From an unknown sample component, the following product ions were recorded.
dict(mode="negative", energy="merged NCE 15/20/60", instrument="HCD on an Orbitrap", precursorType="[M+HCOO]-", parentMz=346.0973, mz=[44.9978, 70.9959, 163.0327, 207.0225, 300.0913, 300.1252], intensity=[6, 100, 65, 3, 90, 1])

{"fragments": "300.0913 C14H14N5OS-", "formula": "C14H15N5OS", "smiles": "c1(C(=O)NCCn2cccn2)sc(-n2cccc2)nc1C"}
